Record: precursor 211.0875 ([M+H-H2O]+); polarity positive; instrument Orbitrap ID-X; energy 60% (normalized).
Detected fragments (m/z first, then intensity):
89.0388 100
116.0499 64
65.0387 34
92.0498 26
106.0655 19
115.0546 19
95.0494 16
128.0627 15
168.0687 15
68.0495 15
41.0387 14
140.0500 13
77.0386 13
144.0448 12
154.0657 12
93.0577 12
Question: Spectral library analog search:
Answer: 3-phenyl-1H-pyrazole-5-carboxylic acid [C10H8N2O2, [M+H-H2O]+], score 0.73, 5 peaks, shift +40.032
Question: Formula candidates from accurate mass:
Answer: C8H15F3N2S (-0.1 ppm), C10H13FN2O3 (-1.0 ppm), C11H17O3P (-3.3 ppm), C13H12N2O2 (+4.0 ppm); 8 CHNOPSFCl formulas within 5 ppm
Question: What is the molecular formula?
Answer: C13H12N2O2
Question: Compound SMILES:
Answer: O=C(O)c1ccccc1-n1ccc(C2CC2)n1
